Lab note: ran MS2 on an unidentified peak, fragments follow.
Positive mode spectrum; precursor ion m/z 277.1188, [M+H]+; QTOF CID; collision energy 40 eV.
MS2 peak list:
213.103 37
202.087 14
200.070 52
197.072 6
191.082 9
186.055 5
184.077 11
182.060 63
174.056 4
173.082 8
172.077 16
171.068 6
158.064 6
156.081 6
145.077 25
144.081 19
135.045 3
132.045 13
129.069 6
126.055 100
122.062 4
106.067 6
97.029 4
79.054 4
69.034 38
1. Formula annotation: C14H16N2O4
2. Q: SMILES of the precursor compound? CNC(=O)C1(C(=O)Nc2cccc(CC(=O)O)c2)CC1
